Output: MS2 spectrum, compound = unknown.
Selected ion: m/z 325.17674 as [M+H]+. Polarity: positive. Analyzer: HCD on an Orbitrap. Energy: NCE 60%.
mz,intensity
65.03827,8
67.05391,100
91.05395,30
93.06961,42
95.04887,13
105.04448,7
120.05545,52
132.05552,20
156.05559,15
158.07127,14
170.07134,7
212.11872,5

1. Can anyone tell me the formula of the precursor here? C17H21N6O+
2. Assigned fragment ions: 158.07127 C9H8N3+; 156.05559 C9H6N3+; 132.05552 C7H6N3+; 120.05545 C6H6N3+; 93.06961 C7H9+; 91.05395 C7H7+; 67.05391 C5H7+; 65.03827 C5H5+
3. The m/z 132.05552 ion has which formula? C7H6N3+
4. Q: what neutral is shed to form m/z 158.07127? C8H13N3O
5. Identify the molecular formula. C17H20N6O
6. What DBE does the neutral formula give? 11
7. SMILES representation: COCc1cn(C2CC3CCC(C2)N3c2ncccc2C#N)nn1
